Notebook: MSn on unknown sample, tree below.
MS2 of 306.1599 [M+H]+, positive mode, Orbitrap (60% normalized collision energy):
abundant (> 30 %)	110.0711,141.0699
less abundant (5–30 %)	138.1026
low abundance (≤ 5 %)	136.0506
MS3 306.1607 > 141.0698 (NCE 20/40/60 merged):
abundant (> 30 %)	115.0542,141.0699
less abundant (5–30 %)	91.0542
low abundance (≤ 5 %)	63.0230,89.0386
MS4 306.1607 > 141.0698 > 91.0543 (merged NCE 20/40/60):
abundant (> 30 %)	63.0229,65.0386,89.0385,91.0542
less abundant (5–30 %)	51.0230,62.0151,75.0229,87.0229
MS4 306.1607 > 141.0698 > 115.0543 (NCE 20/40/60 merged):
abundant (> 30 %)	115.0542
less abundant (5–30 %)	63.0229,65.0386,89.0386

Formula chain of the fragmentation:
C19H20N3O+ -(C8H11N3O)-> C11H9+ -(C4H2)-> C7H7+
C19H20N3O+ -(C8H11N3O)-> C11H9+ -(C2H2)-> C9H7+
{"formula": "C19H19N3O", "name": "CDK5 inhibitor 20-223", "smiles": "n1[nH]c(C2CCC2)cc1NC(=O)Cc1ccc2ccccc2c1"}
